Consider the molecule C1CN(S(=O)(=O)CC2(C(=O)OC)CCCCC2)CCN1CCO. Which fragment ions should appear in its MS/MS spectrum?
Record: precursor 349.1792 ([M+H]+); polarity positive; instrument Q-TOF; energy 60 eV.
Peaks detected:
30-100%: 95.087 [C7H11+]. 5-30%: 99.093 [C5H11N2+]	93.071 [C7H9+]. 0-5%: 67.056 [C5H7+]	84.069 [C4H8N2+]	131.119 [C6H15N2O+]	91.055 [C7H7+]	77.040 [C6H5+]	70.067 [C4H8N+]	88.077 [C4H10NO+]	79.055 [C6H7+]	127.088 [C6H11N2O+]	129.103 [C6H13N2O+].
Ion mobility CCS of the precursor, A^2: 182.3
